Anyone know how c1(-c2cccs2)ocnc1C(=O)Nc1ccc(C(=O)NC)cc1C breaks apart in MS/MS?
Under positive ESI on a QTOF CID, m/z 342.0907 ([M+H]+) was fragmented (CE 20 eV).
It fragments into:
134.0608[122]
147.0925[56]
150.0018[29]
177.9966[999]
196.0070[23]
285.0693[52]
311.0484[28]
342.0906[226]
Ion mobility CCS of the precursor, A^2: 185.4
